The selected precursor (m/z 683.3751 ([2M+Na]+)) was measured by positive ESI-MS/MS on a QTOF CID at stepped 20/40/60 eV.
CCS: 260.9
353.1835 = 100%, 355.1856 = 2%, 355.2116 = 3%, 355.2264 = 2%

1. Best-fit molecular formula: C19H26N2O3
